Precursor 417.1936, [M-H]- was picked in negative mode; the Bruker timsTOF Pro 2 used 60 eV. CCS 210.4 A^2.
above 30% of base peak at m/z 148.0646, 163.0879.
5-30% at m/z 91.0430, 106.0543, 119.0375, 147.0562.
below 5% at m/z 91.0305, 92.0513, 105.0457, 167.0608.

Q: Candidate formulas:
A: C16H28ClFN8O2 (+0.2 ppm), C24H26N4O3 (+0.9 ppm), C16H36ClFN4OS2 (+1.4 ppm), C13H29ClF2N8O3 (-2.5 ppm), C14H29F3N6O3S (+8.3 ppm); 126 CHNOPSFCl formulas within 10 ppm
Q: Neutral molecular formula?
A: C24H26N4O3
Q: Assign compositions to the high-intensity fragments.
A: 167.0608 C11H7N2-; 163.0879 C9H11N2O-; 148.0646 C8H8N2O-; 147.0562 C8H7N2O-; 106.0543 C6H6N2-; 105.0457 C6H5N2-; 91.0430 C6H5N-
Q: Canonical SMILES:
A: CN(C)C(=O)c1ccc(NC(=O)C2CCOC2c2cnn(Cc3ccccc3)c2)cc1
Q: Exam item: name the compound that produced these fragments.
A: (2S,3S)-2-(1-benzyl-1H-pyrazol-4-yl)-N-[4-(dimethylcarbamoyl)phenyl]oxolane-3-carboxamide
